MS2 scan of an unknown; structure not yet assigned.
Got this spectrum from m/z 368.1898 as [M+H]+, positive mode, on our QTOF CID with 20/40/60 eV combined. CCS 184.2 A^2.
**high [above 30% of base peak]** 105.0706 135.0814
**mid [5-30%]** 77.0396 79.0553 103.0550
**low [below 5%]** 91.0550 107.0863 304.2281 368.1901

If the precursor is [M+H]+, then M = 368.1898 - 1.0073 = 367.1825 Da.
Formula: C19H29NO4S, +2.2 ppm, RDBE 6 (one of 48 candidates at 10 ppm).
Taking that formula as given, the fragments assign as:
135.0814 C9H11O+, loss of C10H19NO3S
107.0863 C8H11+, loss of C11H19NO4S
105.0706 C8H9+, loss of C11H21NO4S
103.0550 C8H7+, loss of C11H23NO4S
79.0553 C6H7+, loss of C13H23NO4S
77.0396 C6H5+, loss of C13H25NO4S; phenyl
The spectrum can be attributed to 2-[(2-methoxy-5-methylphenyl)methanesulfonyl]-N-methyl-N-(2-methylcyclohexyl)acetamide, C19H29NO4S, COc1ccc(C)cc1CS(=O)(=O)CC(=O)N(C)C1CCCCC1C.
